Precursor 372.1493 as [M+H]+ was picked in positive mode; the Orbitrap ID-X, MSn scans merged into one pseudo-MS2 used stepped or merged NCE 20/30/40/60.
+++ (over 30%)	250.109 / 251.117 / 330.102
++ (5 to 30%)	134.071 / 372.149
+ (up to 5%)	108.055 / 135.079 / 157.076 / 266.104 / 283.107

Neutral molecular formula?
C18H21N5O2S
Class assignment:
Benzenoids > Benzene and substituted derivatives > Benzenesulfonyl compounds
SMILES:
Cc1ncc(-c2ccnc(Nc3ccc(S(C)(=O)=O)cc3)n2)n1C(C)C
